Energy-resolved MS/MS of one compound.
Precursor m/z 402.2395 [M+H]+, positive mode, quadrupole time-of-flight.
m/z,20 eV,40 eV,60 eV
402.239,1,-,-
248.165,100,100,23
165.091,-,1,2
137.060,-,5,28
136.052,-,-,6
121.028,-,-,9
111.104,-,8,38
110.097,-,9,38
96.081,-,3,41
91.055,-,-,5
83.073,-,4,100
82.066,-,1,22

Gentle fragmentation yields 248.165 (C15H22NO2+) as the main ion, while stronger fragmentation makes 83.073 (C5H9N+) the main ion.
{"fragments": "248.165 C15H22NO2+, 137.060 C8H9O2+, 111.104 C7H13N+, 110.097 C7H12N+, 96.081 C6H10N+, 83.073 C5H9N+, 82.066 C5H8N+", "formula": "C22H31N3O4", "smiles": "CCOc1ccccc1OCCN1CCCCC1c1nnc(C2CCOCC2)o1"}
